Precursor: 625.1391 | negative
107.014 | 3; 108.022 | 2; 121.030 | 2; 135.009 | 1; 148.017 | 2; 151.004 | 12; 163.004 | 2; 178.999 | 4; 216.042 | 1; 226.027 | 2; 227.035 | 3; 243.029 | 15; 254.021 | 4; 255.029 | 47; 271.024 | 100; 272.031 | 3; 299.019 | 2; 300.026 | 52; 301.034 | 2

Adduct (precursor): [M-H]-. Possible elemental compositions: C26H24F5N6O5P (-0.4 ppm), C27H30O17 (-3.1 ppm), C18H26F4N6O14 (+3.3 ppm), C20H36ClN2O16P (-4.3 ppm); 567 CHNOPSFCl formulas within 5 ppm. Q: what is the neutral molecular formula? C27H30O17. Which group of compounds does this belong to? Flavonoids / Flavonoid glycosides. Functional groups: phenol; alcohol; glycoside; benzene ring. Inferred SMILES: O=c1c(OC2OC(CO)C(OC3OC(CO)C(O)C(O)C3O)C(O)C2O)c(-c2ccc(O)c(O)c2)oc2cc(O)cc(O)c12. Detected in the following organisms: Prunus persica, Prunus dulcis, among others. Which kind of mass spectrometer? Orbitrap ID-X. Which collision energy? 60% (normalized).
